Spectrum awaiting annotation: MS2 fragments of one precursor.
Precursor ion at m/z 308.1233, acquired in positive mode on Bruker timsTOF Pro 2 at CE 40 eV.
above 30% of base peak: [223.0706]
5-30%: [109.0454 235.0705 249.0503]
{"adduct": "[M+H]+", "formula": "C15H18FN3OS", "smiles": "Cc1nc(NC(=O)C(C)CN)sc1Cc1ccc(F)cc1"}
